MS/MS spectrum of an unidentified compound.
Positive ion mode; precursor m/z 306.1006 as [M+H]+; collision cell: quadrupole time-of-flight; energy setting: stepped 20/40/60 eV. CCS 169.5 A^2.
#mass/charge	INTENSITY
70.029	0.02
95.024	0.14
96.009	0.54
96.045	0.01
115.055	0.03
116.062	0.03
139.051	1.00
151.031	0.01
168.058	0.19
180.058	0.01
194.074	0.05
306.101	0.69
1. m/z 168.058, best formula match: C9H11ClN+
2. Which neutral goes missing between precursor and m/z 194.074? C4H4N2O2
3. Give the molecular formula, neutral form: C15H16ClN3O2
4. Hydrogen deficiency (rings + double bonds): 9
5. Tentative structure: O=C(NCCN1CCc2c(Cl)cccc2C1)c1ccon1
6. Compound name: N-[2-(5-chloro-1,2,3,4-tetrahydroisoquinolin-2-yl)ethyl]-1,2-oxazole-3-carboxamide
